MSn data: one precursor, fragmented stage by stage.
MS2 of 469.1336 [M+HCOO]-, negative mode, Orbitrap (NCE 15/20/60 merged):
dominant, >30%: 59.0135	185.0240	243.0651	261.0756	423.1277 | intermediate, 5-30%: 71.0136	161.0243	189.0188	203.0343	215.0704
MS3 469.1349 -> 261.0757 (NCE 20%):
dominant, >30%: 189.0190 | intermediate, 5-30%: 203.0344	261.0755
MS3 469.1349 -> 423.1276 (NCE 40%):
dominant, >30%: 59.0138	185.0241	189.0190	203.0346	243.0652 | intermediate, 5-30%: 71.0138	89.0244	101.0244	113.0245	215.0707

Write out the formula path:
C21H25O12- -(C7H12O7)-> C14H13O5-
C21H25O12- -(CH2O2)-> C20H23O10-
1. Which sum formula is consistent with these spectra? C20H24O10
2. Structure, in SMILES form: CC(C)(O)C1Oc2cc3oc(=O)ccc3cc2C1OC1OC(CO)C(O)C(O)C1O
